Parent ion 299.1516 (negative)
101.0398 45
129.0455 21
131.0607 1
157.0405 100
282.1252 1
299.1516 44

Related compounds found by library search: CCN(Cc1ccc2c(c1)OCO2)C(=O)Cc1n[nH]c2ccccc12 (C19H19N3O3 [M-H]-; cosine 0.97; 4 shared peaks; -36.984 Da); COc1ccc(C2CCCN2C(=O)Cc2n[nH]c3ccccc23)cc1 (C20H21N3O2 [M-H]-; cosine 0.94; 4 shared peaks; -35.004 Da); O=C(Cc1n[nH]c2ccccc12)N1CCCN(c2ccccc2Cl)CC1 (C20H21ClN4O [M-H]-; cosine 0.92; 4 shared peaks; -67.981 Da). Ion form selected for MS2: [M-H]-. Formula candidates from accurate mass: C16H20N4O2 (+0.8 ppm), C9H20N10S (-1.5 ppm), C16H28OS2 (+2.4 ppm), C13H24ClF3N2 (+2.9 ppm); 27 CHNOPSFCl formulas within 10 ppm. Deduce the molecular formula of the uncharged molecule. C16H20N4O2. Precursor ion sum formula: C16H19N4O2-. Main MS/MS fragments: 157.0405 C9H5N2O-, 129.0455 C8H5N2-. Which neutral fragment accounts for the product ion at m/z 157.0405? C7H14N2O. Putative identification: 2-{1-[2-(1H-indazol-3-yl)acetyl]piperidin-3-yl}acetamide. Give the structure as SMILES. NC(=O)CC1CCCN(C(=O)Cc2n[nH]c3ccccc23)C1. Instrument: Bruker timsTOF Pro 2. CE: stepped 20/40/60 eV. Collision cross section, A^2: 165.0.
